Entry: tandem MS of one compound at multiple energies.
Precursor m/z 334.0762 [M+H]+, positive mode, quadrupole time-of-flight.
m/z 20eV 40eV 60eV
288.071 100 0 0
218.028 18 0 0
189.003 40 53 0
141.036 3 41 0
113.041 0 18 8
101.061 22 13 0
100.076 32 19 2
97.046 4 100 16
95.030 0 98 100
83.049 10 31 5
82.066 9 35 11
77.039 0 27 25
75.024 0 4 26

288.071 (C12H15FNO4S+) rules the low-energy spectrum, and 95.030 (C6H4F+) rules the high-energy one.
Anyone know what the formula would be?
C13H16FNO6S
Elucidated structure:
COc1ccc(F)cc1S(=O)(=O)NC(C(=O)O)C1CCOC1
Any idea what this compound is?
2-(5-fluoro-2-methoxybenzenesulfonamido)-2-(oxolan-3-yl)acetic acid
